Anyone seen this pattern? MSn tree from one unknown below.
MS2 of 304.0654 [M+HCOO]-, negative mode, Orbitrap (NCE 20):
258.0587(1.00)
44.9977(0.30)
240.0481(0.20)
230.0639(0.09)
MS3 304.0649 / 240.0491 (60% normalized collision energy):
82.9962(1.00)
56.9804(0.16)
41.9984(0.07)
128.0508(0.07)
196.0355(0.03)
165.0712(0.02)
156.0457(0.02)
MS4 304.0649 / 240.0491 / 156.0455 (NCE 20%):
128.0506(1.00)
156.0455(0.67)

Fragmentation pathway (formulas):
C15H14NO4S-, minus CH4O3 gives C14H10NOS-, minus C4H4S gives C10H6NO-
{"formula": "C14H13NO2S", "smiles": "O=C(NC1c2ccccc2CC1O)c1ccsc1"}
